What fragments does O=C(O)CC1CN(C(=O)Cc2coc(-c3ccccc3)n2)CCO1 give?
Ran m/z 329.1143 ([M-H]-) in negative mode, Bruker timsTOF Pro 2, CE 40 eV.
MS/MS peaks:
98.063(3) / 100.076(9) / 144.067(100) / 156.046(37) / 158.061(31) / 184.041(50) / 202.050(4) / 245.092(9)
Ion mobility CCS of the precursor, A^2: 185.0
